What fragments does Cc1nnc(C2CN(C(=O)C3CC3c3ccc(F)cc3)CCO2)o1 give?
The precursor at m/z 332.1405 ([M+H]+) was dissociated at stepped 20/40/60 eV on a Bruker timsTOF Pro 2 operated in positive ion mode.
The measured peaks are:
minor: m/z 72.045,85.039,99.056,105.045,121.011
intermediate: m/z 86.060,109.045,125.039,133.045,141.066,168.077,173.052,177.012,206.098
dominant: m/z 115.055,135.061,145.045,163.056,170.093,332.141
Collision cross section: 175.5
